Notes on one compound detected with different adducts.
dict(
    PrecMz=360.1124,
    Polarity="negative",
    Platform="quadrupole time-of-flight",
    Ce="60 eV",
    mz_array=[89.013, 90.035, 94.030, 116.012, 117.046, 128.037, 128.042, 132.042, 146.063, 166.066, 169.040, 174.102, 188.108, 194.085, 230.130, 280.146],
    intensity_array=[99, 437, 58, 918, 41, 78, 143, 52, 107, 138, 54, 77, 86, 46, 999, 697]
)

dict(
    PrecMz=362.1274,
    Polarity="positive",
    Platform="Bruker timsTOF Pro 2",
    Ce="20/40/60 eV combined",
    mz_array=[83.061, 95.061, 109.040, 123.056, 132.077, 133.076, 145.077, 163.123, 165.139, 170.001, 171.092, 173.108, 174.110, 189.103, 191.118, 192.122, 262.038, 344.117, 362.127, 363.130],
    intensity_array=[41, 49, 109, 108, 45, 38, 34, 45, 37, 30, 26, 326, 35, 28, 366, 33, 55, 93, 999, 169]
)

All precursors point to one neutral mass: 361.1197 from 360.1124 as [M-H]-; 361.1201 from 362.1274 as [M+H]+.
- Which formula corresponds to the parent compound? C18H20ClN3O3
- Key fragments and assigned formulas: from the [M+H]+ precursor, 344.117 C18H19ClN3O2+; 191.118 C11H15N2O+; 173.108 C11H13N2+; 123.056 C6H7N2O+; 109.040 C5H5N2O+
- Which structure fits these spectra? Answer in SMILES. C1CCCC(c2nn(C)cc2C(=O)Nc2ccc(Cl)c(C(=O)O)c2)C1
- Exam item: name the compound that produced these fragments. 2-chloro-5-(3-cyclohexyl-1-methyl-1H-pyrazole-4-amido)benzoic acid
